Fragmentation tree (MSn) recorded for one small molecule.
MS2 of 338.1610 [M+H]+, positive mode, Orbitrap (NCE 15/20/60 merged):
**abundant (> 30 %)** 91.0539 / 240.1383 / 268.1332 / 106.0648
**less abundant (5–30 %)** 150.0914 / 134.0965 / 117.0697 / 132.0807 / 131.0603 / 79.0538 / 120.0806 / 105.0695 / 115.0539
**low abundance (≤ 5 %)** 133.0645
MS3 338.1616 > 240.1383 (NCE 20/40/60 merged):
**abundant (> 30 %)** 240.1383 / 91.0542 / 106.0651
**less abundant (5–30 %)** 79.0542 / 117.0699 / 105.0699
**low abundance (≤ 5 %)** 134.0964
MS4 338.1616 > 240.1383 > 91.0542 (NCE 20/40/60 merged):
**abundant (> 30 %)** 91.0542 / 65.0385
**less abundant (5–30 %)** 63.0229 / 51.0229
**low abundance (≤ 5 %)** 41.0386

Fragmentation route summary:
C18H20N5O2+ -(C2H2N4O)-> C16H18NO+ -(C9H11NO)-> C7H7+
1. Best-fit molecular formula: C18H19N5O2
2. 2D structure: O=C(NC(CO)Cc1ccccc1)C(c1ccccc1)n1cnnn1
